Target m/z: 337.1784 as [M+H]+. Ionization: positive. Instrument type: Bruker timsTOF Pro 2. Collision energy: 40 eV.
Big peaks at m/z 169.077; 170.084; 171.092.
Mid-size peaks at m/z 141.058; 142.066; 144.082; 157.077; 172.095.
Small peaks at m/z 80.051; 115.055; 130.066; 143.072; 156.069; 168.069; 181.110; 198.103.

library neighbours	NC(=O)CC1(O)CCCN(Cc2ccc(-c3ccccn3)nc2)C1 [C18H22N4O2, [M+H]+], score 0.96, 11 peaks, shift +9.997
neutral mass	336.1699
formula	C18H20N6O
fragments	181.110 C8H13N4O+, 171.092 C11H11N2+, 169.077 C11H9N2+, 157.077 C10H9N2+, 156.069 C10H8N2+
smiles	COC1CN(Cc2ccc(-c3ccccn3)nc2)CC1c1c[nH]nn1
